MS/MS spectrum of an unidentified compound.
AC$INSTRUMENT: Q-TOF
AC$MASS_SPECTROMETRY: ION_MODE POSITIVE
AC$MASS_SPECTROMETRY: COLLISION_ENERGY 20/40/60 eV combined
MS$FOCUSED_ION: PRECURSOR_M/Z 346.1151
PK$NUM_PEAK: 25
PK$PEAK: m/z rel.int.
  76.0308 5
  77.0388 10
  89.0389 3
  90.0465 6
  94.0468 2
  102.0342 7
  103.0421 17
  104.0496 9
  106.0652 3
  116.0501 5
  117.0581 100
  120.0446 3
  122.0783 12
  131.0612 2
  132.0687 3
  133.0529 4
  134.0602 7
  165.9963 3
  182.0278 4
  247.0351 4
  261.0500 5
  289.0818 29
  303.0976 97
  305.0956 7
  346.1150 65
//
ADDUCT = [M+H]+
FORMULA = C13H17F2N5O2S
SMILES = CCCN(CC(F)F)S(=O)(=O)c1cccc(-c2nnnn2C)c1
